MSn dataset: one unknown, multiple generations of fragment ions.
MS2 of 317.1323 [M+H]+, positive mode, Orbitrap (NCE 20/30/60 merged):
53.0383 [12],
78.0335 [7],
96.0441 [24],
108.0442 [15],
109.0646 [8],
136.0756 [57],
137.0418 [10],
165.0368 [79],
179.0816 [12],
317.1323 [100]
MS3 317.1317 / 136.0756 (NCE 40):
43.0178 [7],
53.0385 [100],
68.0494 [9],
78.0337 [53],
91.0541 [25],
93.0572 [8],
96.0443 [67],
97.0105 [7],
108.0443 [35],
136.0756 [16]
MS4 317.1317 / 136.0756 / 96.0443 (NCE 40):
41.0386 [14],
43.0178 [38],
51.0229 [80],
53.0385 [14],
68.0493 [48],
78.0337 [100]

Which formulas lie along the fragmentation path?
C17H21N2O2S+, minus C9H11NOS gives C8H10NO+, minus C3H4 gives C5H6NO+
Q: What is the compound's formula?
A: C17H20N2O2S
Q: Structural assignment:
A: CCC(=NNC(=O)c1csc2c1CCCC2)c1ccc(C)o1
